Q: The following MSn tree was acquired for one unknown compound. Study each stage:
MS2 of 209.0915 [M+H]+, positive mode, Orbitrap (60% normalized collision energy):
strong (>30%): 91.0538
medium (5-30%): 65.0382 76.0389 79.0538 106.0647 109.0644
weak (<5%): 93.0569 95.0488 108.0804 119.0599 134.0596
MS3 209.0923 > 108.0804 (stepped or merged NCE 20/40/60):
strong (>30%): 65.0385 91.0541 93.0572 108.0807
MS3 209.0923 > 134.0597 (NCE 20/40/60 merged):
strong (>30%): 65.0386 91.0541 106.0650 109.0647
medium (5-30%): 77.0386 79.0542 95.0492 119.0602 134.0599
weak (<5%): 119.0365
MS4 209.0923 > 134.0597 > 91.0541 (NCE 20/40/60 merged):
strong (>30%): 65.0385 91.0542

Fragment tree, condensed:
C10H13N2O3+ -(C3H3NO3)-> C7H10N+
C10H13N2O3+ -(C2H5NO2)-> C8H8NO+ -(CHNO)-> C7H7+
FORMULA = C10H12N2O3
NAME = 2-{[(3-methylphenyl)carbamoyl]amino}acetic acid
SMILES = Cc1cccc(NC(=O)NCC(=O)O)c1
